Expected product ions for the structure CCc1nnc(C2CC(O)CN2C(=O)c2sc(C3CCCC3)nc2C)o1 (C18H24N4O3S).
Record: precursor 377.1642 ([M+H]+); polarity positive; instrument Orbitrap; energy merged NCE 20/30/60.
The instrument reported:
-----
m/z 68.0492 (I=210) C4H6N+;
m/z 70.9949 (I=120);
m/z 98.0058 (I=66) C4H4NS+;
m/z 113.0419 (I=24);
m/z 166.0685 (I=528) C9H12NS+;
m/z 194.0633 (I=1000) C10H12NOS+;
m/z 202.0865 (I=29);
m/z 212.0741 (I=80);
m/z 237.0692 (I=24) C11H13N2O2S+;
m/z 377.1648 (I=57) C18H25N4O3S+
-----
